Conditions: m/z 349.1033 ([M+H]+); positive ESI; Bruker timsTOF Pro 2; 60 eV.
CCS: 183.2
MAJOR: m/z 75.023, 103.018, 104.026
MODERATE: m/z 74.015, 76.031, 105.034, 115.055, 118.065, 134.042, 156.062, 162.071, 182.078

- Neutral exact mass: 348.0955
- Precursor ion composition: C14H19F2N2O4S+
- What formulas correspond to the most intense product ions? 182.078 C10H10F2N+; 162.071 C10H9FN+; 118.065 C8H8N+; 104.026 C7H4O+; 103.018 C7H3O+; 76.031 C6H4+; 75.023 C6H3+; 74.015 C6H2+
- Determine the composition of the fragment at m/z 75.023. C6H3+
- Which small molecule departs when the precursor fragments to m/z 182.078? C4H9NO4S
- Molecular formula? C14H18F2N2O4S
- Note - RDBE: 6
- Structural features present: amide, alcohol, sulfonamide, benzene ring, pyrrolidine
- Structural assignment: CC(CO)NS(=O)(=O)c1ccc(C(=O)N2CC(F)C(F)C2)cc1
